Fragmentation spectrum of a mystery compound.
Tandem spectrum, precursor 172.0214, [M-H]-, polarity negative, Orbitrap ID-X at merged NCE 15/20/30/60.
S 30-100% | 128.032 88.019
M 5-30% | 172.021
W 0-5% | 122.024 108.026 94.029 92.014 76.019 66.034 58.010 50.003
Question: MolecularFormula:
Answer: C7H5F2NO2
Question: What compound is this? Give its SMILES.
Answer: O=C(O)c1ccc(C(F)F)nc1
Question: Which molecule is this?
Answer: 6-(DIFLUOROMETHYL)NICOTINIC ACID
